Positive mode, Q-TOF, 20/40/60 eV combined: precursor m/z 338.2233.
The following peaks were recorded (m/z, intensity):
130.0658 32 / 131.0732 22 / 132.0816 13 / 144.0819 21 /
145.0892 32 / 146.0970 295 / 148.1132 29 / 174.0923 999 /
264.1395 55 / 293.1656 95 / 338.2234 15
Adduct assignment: [M+H]+
Deduce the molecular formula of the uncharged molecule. C21H27N3O
Structure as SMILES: CN1C(=O)CCc2cc(CNCC(c3ccccc3)N(C)C)ccc21
